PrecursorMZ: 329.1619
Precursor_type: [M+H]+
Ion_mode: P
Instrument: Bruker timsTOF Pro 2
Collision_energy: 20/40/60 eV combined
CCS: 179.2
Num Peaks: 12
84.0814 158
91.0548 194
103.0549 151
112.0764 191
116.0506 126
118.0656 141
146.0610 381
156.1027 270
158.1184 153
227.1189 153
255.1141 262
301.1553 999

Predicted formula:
C17H20N4O3
Can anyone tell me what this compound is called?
ethyl (3S)-1-(5-phenyl-1H-1,2,3-triazole-4-carbonyl)piperidine-3-carboxylate
Identify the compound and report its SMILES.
CCOC(=O)C1CCCN(C(=O)c2nn[nH]c2-c2ccccc2)C1
